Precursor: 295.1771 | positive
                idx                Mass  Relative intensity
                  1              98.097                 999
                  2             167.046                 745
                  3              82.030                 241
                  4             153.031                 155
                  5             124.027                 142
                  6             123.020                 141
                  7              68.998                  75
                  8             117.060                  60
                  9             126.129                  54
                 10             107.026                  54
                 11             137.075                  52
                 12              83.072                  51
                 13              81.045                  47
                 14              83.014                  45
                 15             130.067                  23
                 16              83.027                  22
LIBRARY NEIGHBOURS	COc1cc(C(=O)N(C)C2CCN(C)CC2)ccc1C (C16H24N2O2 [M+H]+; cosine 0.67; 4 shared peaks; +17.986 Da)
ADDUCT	[M+H]+
NEUTRAL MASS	294.1692
FORMULA	C14H22N4O3
PRECURSOR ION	C14H23N4O3+
GROUPS	amide; methoxy; secondary amine; piperidine; pyrimidine
SMILES	CNCC1CCN(C(=O)c2c(OC)ncnc2OC)CC1
INSTRUMENT	Bruker timsTOF Pro 2
COLLISION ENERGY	60 eV
CCS	165.1
